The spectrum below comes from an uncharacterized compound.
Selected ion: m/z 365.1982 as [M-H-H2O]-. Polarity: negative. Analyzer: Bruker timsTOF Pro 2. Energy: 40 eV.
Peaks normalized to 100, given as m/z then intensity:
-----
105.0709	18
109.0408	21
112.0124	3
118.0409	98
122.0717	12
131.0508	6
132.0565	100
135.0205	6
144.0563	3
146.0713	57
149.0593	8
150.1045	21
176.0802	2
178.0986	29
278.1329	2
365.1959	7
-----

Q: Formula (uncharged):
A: C21H28N4O3
Q: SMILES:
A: COc1ccc(OC)c(C2CC2C(=O)Nc2cnn(C3CCN(C)CC3)c2)c1
